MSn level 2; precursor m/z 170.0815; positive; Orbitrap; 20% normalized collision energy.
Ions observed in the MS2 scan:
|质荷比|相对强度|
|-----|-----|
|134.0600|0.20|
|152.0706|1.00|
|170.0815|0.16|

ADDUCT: [M+H]+
NEUTRAL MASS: 169.0739
CANDIDATE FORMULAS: C8H11NO3 (+2.0 ppm), C6H13F2NS (+3.2 ppm), C5H12FNO4 (-4.8 ppm)
FORMULA: C8H11NO3
CLASS: Organoheterocyclic compounds > Pyridines and derivatives > Pyridoxines
NP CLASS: Alkaloids > Nicotinic acid alkaloids
SMILES: Cc1ncc(CO)c(CO)c1O
NAME: pyridoxine
REPORTED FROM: Homo sapiens, Escherichia coli
